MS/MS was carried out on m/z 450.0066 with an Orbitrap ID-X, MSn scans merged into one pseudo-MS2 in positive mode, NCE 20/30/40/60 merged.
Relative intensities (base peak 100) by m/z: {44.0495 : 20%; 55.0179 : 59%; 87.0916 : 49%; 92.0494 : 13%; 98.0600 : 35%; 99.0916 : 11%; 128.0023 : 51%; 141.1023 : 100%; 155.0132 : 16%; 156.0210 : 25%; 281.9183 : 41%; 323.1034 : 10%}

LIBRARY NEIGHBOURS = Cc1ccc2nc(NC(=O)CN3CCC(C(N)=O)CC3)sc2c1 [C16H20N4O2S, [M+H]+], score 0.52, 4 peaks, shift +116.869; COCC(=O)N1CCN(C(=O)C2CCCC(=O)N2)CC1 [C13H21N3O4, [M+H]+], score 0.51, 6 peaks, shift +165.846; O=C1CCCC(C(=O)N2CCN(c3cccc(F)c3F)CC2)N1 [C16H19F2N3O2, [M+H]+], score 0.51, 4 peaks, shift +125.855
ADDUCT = [M+H]+
NEUTRAL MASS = 449.0003
FORMULA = C15H17ClIN3O3
FRAGMENTS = 281.9183 C7H6ClINO+; 156.0210 C7H7ClNO+; 141.1023 C7H13N2O+; 128.0023 C6H5ClO+; 98.0600 C5H8NO+; 87.0916 C4H11N2+; 55.0179 C3H3O+; 44.0495 C2H6N+
RDBE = 8
GROUPS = amide, phenol, aniline nitrogen, benzene ring, piperazine, aryl chloride
NAME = K-Ras(G12C) inhibitor 12
SMILES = C=CC(=O)N1CCN(C(=O)CNc2cc(I)c(Cl)cc2O)CC1
